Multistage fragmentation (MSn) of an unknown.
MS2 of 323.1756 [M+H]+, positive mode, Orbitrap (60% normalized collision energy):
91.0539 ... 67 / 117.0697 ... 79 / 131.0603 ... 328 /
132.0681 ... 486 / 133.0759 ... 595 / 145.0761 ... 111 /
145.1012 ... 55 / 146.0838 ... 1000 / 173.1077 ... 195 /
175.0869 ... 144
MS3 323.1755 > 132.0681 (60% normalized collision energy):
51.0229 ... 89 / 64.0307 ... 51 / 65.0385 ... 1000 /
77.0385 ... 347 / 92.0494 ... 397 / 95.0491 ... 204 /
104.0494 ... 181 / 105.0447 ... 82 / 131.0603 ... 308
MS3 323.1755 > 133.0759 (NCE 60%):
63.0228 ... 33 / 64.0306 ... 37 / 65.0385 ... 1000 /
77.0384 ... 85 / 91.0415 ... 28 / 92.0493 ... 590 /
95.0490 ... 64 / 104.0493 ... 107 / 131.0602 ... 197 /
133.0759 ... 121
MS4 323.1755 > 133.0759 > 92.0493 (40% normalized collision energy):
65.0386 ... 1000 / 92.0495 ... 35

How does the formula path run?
C20H23N2O2+ -(C12H15O2)-> C8H8N2+
C20H23N2O2+ -(C12H14O2)-> C8H9N2+ -(C2H3N)-> C6H6N+
FORMULA	C20H22N2O2
SMILES	Cc1nc2ccccc2n1CC(O)COc1ccc2c(c1)CCC2
